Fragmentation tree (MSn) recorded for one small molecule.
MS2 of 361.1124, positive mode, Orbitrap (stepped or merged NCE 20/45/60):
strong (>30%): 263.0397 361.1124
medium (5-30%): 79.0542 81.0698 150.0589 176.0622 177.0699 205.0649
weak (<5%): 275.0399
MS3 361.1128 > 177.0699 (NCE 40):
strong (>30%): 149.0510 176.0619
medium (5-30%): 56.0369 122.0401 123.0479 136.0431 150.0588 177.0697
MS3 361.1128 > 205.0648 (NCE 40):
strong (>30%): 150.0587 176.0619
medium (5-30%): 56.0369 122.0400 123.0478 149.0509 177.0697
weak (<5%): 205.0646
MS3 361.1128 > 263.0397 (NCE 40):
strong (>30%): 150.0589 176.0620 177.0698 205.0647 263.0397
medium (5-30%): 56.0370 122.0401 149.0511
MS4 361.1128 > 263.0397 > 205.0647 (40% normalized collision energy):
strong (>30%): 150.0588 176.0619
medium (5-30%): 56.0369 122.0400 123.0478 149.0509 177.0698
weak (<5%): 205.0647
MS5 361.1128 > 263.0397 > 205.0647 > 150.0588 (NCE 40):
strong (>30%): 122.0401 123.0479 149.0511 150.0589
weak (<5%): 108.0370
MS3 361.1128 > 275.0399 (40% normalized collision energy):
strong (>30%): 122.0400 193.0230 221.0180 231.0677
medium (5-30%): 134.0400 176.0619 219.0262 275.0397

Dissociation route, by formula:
C17H18FN4O2S+ -(C6H10O)-> C11H8FN4OS+
C17H18FN4O2S+ -(C5H10O)-> C12H8FN4OS+
Adduct: [M+H]+
Formula: C17H17FN4O2S
Smiles: C(Sc1nnc2c(=O)n(-c3ccc(F)cc3)ccn12)C1CCCOC1
